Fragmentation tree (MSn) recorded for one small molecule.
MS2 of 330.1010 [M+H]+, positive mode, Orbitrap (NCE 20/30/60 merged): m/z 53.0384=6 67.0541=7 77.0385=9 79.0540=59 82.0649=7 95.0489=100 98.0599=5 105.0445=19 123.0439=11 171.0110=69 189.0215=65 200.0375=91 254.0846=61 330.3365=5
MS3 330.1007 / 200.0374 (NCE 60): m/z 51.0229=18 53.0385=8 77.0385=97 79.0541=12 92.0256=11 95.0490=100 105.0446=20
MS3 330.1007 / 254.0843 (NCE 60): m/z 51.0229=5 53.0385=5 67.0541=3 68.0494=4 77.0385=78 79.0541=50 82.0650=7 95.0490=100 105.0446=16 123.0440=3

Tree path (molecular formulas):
C14H20NO6S+, minus C6H10O3 gives C8H10NO3S+
C14H20NO6S+, minus C2H4O3 gives C12H16NO3S+
{"formula": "C14H19NO6S", "smiles": "COc1ccccc1S(=O)(=O)N1CCC(OCC(=O)O)CC1"}
